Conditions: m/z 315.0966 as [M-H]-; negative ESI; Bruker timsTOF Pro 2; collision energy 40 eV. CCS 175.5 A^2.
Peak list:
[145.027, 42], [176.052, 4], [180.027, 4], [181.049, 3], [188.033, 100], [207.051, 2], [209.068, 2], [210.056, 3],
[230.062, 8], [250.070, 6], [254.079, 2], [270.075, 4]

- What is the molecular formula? C14H15F3N2O3
- Predicted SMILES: NC(=O)C1(O)CCN(C(=O)c2ccc(F)c(C(F)F)c2)CC1
